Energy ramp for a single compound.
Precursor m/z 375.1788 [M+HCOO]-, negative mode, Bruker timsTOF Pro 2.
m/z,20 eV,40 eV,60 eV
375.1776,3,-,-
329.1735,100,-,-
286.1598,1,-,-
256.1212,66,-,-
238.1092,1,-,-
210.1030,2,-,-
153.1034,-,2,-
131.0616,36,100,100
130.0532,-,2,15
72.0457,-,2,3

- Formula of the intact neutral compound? C16H22N6O2
- Deduced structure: CNC(=O)CC1(O)CCCN(c2nnnn2-c2ccc(C)cc2)C1
